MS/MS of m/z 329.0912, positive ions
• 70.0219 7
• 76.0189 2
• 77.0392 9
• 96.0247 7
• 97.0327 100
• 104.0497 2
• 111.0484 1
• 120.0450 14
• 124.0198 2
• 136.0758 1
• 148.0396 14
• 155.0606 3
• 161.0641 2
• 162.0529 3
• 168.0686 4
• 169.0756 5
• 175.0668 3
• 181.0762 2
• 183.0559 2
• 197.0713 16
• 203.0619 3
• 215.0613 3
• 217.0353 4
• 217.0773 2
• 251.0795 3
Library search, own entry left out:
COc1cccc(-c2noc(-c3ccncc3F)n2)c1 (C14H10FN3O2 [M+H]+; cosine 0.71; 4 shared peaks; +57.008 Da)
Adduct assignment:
[M+H]+
Formula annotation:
C15H12F4N2O2
In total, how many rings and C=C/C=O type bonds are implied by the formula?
9
Deduced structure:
COc1ccccc1N(CC(F)(F)F)C(=O)c1ccncc1F
MS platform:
Bruker timsTOF Pro 2
Energy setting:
60 eV
Collision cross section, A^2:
168.1
